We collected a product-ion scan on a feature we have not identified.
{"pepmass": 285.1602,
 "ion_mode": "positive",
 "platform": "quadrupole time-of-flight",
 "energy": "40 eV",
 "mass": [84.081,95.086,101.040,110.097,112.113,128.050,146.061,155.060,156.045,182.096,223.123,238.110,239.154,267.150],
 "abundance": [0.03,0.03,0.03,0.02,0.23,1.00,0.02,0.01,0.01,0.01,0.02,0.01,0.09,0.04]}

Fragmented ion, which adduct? [M+H]+
Neutral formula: C17H20N2O2
Record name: 1-[1-(isoquinoline-1-carbonyl)piperidin-2-yl]ethan-1-ol
Can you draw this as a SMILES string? CC(O)C1CCCCN1C(=O)c1nccc2ccccc12
